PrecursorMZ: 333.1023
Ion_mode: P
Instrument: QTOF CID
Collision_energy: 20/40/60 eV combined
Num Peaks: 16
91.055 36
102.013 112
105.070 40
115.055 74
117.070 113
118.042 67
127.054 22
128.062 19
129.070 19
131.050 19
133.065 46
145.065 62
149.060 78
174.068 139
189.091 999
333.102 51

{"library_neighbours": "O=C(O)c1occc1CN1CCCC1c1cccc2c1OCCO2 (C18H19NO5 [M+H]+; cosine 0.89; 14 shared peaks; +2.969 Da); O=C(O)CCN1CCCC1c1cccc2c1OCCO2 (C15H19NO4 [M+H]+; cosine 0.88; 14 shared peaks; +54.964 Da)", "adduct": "[M+H]+", "formula": "C15H16N4O3S", "diagnostic_ions": "91.055 = benzyl/tropylium", "groups": "urea; benzene ring", "smiles": "O=C(Nc1cnns1)NC(c1ccc2c(c1)OCCO2)C1CC1"}
